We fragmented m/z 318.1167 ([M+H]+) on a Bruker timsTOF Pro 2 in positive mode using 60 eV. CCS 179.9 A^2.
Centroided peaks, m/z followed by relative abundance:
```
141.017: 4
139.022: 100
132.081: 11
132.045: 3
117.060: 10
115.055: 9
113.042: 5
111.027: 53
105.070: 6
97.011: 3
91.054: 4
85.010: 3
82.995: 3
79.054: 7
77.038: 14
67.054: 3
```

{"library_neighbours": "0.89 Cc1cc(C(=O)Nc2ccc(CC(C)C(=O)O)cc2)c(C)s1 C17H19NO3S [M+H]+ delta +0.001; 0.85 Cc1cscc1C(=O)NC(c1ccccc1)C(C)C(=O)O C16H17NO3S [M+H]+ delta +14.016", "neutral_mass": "317.1086", "candidate_formulas": "C17H19NO3S (+2.7 ppm), C18H12FN5 (+5.5 ppm), C11H22Cl2FN3O2 (+6.7 ppm); 48 CHNOPSFCl formulas within 10 ppm", "formula": "C17H19NO3S", "diagnostic_ions": "91.054 = benzyl/tropylium; 77.038 = phenyl", "smiles": "Cc1scc(C(=O)Nc2ccc(CC(C)C(=O)O)cc2)c1C", "name": "3-[4-(4,5-dimethylthiophene-3-amido)phenyl]-2-methylpropanoic acid"}
